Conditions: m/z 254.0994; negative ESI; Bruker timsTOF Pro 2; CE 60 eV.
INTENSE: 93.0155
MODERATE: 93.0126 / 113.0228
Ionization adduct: [M-H]-. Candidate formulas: C13H15F2NO2 (-1.6 ppm), C8H13N7O3 (-5.1 ppm), C8H18FN3O3S (+5.4 ppm), C9H11F2N7 (+8.9 ppm); 17 CHNOPSFCl formulas within 10 ppm. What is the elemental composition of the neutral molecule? C13H15F2NO2. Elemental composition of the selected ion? C13H14F2NO2-. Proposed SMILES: CC(c1cc(F)ccc1F)N1CCC(C(=O)O)C1.
